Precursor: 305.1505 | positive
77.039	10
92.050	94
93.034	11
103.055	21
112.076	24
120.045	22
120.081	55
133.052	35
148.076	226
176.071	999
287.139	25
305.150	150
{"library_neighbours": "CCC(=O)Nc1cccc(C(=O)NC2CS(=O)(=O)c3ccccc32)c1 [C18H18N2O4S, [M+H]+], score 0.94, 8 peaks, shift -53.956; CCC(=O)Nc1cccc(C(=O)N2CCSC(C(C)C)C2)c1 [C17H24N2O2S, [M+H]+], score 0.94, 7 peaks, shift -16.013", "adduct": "[M+H]+", "formula": "C16H20N2O4", "fragments": "176.071 C10H10NO2+; 148.076 C9H10NO+; 133.052 C8H7NO+; 120.081 C8H10N+; 92.050 C6H6N+", "rdbe": "8", "smiles": "O=C(CC)Nc1cccc(C(=O)N2CC(C)C(C(=O)O)C2)c1", "instrument": "Bruker timsTOF Pro 2", "collision_energy": "stepped 20/40/60 eV", "ccs": "175.2"}
